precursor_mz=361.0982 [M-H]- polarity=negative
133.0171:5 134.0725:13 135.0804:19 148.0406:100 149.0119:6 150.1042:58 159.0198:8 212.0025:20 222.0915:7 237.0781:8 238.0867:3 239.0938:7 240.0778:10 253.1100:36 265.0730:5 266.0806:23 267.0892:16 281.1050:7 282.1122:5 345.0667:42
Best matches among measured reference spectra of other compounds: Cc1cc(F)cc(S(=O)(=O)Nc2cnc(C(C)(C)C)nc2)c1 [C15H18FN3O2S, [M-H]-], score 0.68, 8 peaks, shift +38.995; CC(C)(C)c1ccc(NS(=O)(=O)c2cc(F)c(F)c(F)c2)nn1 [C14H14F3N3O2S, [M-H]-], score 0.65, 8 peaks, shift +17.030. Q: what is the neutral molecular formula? C16H18N4O4S. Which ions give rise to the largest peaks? 345.0667 C15H13N4O4S-; 212.0025 C8H6NO4S-; 150.1042 C8H12N3-; 148.0406 C8H6NO2-; 134.0725 C7H8N3-. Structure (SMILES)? Cn1c(=O)oc2cc(S(=O)(=O)Nc3cnc(C(C)(C)C)nc3)ccc21. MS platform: Bruker timsTOF Pro 2. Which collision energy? 60 eV. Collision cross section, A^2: 188.8.
